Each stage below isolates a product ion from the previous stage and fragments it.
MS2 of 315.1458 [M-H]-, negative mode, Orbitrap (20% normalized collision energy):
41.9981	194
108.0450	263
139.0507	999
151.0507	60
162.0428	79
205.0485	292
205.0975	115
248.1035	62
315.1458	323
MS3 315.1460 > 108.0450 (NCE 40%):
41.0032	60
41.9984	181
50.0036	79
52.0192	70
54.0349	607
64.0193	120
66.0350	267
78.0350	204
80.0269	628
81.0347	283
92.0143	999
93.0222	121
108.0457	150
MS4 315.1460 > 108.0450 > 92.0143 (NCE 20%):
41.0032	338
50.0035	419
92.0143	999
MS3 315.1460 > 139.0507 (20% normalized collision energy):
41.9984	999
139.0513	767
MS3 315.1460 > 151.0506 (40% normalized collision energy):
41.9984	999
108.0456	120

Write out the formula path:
C16H19N4O3- -(C10H13N3O2)-> C6H6NO- -(CH4)-> C5H2NO-
C16H19N4O3- -(C10H12N2O)-> C6H7N2O2-
C16H19N4O3- -(C9H12N2O)-> C7H7N2O2-
{"formula": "C16H20N4O3", "smiles": "C1CC1c1noc(C(NC(=O)c2cccc(=O)n2C)C(C)C)n1"}
